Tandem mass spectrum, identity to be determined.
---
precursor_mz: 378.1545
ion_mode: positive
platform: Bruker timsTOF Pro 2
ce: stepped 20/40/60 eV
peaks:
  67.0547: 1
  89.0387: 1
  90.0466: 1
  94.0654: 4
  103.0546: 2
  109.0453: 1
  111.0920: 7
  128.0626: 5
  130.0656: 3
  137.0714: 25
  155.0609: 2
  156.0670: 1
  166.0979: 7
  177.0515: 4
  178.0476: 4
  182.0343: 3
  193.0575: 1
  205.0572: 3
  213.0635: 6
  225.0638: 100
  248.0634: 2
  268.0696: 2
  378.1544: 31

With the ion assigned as [M+H]+, the free molecule has mass 378.1545 - 1.0073 = 377.1472.
formula_candidates=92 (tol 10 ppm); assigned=C18H18F3N5O; error=+2.3 ppm; rdbe=11
My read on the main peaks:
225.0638 C11H8F3N2+, loss of C7H11N3O
213.0635 C10H8F3N2+, loss of C8H11N3O
166.0979 C8H12N3O+, loss of C10H7F3N2
137.0714 C7H9N2O+, loss of C11H10F3N3
111.0920 C6H11N2+, loss of C12H8F3N3O
94.0654 C6H8N+, loss of C12H11F3N4O
Matched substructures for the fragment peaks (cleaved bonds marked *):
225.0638 *Cc1ccc(-n2ccc(C(F)(F)F)n2)cc1
213.0635 *c1ccc(-n2ccc(C(F)(F)F)n2)cc1
166.0979 *CNC(=O)N1CCC(C#N)CC1
137.0714 *C(=O)N1CCC(C#N)CC1
Structure: N#CC1CCN(C(=O)NCc2ccc(-n3ccc(C(F)(F)F)n3)cc2)CC1 (C18H18F3N5O).
